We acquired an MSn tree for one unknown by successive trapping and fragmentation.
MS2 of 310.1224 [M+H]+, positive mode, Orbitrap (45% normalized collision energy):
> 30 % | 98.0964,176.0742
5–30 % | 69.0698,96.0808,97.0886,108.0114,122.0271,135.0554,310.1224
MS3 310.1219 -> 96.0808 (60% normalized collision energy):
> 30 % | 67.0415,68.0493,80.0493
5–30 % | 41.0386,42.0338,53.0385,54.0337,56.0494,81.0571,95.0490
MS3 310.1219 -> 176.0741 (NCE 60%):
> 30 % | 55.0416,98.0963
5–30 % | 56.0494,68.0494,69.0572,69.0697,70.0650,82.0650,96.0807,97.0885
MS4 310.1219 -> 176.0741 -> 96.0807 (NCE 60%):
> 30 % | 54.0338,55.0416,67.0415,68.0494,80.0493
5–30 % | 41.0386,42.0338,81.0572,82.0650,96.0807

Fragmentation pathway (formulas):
C14H20N3O3S+ -(C8H10N2O3S)-> C6H10N+
C14H20N3O3S+ -(C7H6N2O)-> C7H14NO2S+ -(CH4O2S)-> C6H10N+
formula: C14H19N3O3S
smiles: CS(=O)(=O)N1CCC(CNc2nc3ccccc3o2)CC1
